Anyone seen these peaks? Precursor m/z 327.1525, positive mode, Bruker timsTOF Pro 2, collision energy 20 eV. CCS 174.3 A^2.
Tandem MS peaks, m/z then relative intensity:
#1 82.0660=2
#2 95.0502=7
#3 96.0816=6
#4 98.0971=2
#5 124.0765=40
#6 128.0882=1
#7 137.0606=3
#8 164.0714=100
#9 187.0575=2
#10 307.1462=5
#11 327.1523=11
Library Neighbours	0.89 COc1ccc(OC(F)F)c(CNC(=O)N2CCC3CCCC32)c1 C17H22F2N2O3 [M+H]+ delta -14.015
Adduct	[M+H]+
Formula	C16H20F2N2O3
Neutral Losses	FH (hydrogen fluoride) to 307.1462
Smiles	COc1ccc(OC(F)F)c(CNC(=O)N2CCC(=C)CC2)c1
